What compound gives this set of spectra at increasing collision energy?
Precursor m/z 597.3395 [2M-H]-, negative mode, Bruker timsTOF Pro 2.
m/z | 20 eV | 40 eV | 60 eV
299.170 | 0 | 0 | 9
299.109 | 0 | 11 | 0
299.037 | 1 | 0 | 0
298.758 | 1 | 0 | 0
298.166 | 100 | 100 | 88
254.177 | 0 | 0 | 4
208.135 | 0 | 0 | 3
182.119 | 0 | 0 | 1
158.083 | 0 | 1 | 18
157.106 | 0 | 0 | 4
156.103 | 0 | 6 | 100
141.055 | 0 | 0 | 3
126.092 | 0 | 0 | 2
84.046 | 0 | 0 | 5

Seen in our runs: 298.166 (C15H24NO5-) tops the low-energy scan, 156.103 (C8H14NO2-) tops the high-energy scan.
{"fragments": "298.166 C15H24NO5-; 158.083 C7H12NO3-; 156.103 C8H14NO2-", "formula": "C15H25NO5", "smiles": "CC(C)C1OCCC1C(=O)NC1(CC(=O)O)CCOCC1"}
